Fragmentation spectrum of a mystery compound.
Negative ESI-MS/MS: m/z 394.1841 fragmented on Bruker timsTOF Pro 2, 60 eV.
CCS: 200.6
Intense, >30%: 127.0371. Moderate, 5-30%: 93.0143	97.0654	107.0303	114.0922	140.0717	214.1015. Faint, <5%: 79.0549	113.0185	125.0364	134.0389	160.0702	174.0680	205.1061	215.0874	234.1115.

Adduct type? [M-H]-. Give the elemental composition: C21H27F2NO4. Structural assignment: CC(C)(CC(=O)O)CC(=O)N1C2CCC1CC(O)(Cc1ccc(F)cc1F)C2.
